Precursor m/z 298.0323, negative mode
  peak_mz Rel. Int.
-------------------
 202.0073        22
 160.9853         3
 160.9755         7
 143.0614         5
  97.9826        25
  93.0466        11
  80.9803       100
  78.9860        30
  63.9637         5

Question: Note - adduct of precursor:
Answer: [M-H]-
Question: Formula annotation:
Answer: C11H13N3O3S2
Question: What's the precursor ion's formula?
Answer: C11H12N3O3S2-
Question: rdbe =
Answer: 7
Question: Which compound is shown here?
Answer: N-[(1R)-1-(1H-imidazol-2-yl)ethyl]-5-methanesulfonylthiophene-2-carboxamide
Question: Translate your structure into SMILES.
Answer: C(=O)(NC(C)c1ncc[nH]1)c1ccc(S(C)(=O)=O)s1
Question: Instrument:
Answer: Bruker timsTOF Pro 2
Question: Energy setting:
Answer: 60 eV
Question: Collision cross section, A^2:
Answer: 167.2
